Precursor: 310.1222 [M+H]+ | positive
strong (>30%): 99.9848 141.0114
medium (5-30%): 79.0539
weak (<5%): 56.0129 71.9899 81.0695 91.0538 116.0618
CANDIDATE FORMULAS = C14H19N3O3S (+0.7 ppm), C14H16F5NO (-0.9 ppm), C12H21FNO5P (+2.5 ppm), C11H17F2N3O5 (+4.2 ppm), C12H24NO4PS (-4.7 ppm); 19 CHNOPSFCl formulas within 5 ppm
FORMULA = C14H19N3O3S
PRECURSOR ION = C14H20N3O3S+
FRAGMENTS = 141.0114 C5H5N2OS+, 79.0539 C6H7+, 56.0129 C2H2NO+
SMILES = c1(NC(=O)C(=O)NC2CC3CC(CO)CC32)cnc(C)s1
INSTRUMENT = Orbitrap ID-X
COLLISION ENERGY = NCE 60%
